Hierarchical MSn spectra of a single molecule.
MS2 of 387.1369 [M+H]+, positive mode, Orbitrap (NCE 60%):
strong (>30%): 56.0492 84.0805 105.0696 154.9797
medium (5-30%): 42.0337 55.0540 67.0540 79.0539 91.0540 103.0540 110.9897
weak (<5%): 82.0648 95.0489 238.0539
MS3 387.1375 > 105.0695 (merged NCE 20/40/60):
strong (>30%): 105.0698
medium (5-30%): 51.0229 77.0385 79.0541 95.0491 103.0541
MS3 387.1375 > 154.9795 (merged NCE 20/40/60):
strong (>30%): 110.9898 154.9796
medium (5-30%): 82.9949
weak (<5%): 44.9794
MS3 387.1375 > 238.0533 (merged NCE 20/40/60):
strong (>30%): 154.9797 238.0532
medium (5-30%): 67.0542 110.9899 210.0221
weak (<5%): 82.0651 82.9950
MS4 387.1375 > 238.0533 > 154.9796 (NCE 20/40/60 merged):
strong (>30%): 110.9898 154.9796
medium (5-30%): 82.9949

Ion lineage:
C20H23N2O4S+ -(C12H14N2O4S)-> C8H9+
C20H23N2O4S+ -(C14H20N2O)-> C6H3O3S+
C20H23N2O4S+ -(C9H11NO)-> C11H12NO3S+ -(C5H9N)-> C6H3O3S+
FORMULA: C20H22N2O4S
SMILES: C(=O)(NC1CCN(C(=O)CCc2ccccc2)CC1)c1ccc(C(=O)O)s1
NAME: 5-{[1-(3-phenylpropanoyl)piperidin-4-yl]carbamoyl}thiophene-2-carboxylic acid
